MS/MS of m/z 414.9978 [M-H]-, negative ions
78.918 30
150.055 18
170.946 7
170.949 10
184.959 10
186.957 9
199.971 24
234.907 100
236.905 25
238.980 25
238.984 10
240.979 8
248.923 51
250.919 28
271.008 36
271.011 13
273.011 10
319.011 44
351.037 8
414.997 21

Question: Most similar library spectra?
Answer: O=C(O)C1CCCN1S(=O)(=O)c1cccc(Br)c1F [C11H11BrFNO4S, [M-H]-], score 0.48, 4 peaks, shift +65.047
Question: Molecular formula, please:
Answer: C15H17BrN2O5S
Question: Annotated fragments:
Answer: 248.923 C7H6BrO3S-; 234.907 C6H4BrO3S-; 78.918 Br-
Question: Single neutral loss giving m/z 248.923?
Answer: C8H10N2O2
Question: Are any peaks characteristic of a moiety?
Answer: 78.918 = bromide
Question: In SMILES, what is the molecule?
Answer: N(C)(CC(=O)NCc1ccco1)S(=O)(=O)c1cc(Br)ccc1OC
Question: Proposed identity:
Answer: N-[(furan-2-yl)methyl]-2-(N-methyl-5-bromo-2-methoxybenzenesulfonamido)acetamide
Question: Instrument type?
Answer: Bruker timsTOF Pro 2
Question: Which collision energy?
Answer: 20 eV
Question: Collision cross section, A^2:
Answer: 179.8
